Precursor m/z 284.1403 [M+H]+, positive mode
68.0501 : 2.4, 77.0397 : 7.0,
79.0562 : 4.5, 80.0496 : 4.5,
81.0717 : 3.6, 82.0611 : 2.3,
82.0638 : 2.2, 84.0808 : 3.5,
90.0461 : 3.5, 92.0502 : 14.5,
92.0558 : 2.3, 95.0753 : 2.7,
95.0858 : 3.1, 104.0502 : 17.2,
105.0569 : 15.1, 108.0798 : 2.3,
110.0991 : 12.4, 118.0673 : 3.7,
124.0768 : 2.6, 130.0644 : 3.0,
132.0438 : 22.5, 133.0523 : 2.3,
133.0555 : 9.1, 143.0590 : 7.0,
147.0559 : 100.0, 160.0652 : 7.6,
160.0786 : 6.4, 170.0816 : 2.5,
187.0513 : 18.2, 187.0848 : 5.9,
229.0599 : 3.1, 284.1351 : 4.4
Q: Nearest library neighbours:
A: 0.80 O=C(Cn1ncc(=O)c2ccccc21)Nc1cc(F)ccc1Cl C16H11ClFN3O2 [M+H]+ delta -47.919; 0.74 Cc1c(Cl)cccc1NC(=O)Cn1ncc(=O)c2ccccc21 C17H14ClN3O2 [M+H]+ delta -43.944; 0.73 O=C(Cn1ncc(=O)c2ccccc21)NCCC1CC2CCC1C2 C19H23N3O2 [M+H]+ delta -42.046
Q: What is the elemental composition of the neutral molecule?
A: C16H17N3O2
Q: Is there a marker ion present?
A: 77.0397 = phenyl
Q: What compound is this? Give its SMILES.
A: C=CCN(CC=C)C(=O)Cn1ncc(=O)c2ccccc21
Q: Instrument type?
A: Bruker timsTOF Pro 2
Q: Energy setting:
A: 40 eV
Q: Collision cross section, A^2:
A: 165.6
